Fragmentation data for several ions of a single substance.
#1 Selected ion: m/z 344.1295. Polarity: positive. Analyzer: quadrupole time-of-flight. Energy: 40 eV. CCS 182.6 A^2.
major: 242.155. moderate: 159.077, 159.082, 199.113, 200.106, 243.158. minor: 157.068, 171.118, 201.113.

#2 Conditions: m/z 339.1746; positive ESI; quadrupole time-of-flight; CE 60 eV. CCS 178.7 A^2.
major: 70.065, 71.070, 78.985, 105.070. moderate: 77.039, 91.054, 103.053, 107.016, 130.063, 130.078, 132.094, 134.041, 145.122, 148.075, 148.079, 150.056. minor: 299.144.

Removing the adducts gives 321.1403 from 344.1295 as [M+Na]+, 321.1408 from 339.1746 as [M+NH4]+.
- Molecular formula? C17H23NO3S
- Fragment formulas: from the [M+Na]+ precursor, 242.155 C16H20NO+; 200.106 C13H14NO+
- SMILES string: Cc1ccc(C(=O)N(CCS(C)(=O)=O)C2CC2)c2c1CCC2
